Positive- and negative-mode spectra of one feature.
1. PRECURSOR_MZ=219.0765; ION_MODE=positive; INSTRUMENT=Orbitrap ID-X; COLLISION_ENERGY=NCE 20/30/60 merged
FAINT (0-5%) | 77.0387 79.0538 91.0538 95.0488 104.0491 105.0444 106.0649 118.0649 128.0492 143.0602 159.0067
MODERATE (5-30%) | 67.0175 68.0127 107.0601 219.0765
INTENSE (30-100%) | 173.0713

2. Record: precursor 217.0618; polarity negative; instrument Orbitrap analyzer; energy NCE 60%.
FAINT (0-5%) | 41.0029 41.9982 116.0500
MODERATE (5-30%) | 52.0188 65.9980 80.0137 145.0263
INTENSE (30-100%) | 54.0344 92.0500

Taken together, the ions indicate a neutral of 218.0692 from 219.0765 as [M+H]+; 218.0691 from 217.0618 as [M-H]-.
MolecularFormula: C11H10N2O3. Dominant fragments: from the [M+H]+ precursor, 173.0713 C10H9N2O+, 118.0649 C8H8N+, 106.0649 C7H8N+, 68.0127 C3H2NO+, 67.0175 C4H3O+. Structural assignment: O=C(O)CC1=NN(c2ccccc2)C(=O)C1.
